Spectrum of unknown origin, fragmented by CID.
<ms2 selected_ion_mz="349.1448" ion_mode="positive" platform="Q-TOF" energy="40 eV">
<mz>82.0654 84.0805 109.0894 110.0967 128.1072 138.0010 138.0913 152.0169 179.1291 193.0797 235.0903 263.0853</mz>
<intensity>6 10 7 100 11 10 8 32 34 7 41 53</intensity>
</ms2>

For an [M+H]+ ion, the uncharged species has mass 349.1448 - 1.0073 = 348.1375 Da.
Of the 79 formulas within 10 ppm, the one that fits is C15H20N6O2S (+1.9 ppm, RDBE 9).
Product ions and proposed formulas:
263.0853 C13H15N2O2S+, loss of C2H6N4
235.0903 C12H15N2OS+, loss of C3H6N4O
179.1291 C9H15N4+, loss of C6H6N2O2S
152.0169 C7H6NOS+, loss of C8H15N5O
128.1072 C7H14NO+, loss of C8H7N5OS
110.0967 C7H12N+, loss of C8H9N5O2S
84.0805 C5H10N+, loss of C10H11N5O2S
Substructure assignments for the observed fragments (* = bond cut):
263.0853 *CC1CCCN1C(C)C(=O)Nc1sccc1C(*)=O
235.0903 *CC1CCCN1C(C)C(=O)Nc1sccc1*
179.1291 *C(C)N1CCCC1Cn1cncn1
152.0169 *c1ccsc1NC(=O)C(*)C
Taken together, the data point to 2-(2-{2-[(1H-1,2,4-triazol-1-yl)methyl]pyrrolidin-1-yl}propanamido)thiophene-3-carboxamide (C15H20N6O2S; CC(C(=O)Nc1sccc1C(N)=O)N1CCCC1Cn1cncn1).
FYI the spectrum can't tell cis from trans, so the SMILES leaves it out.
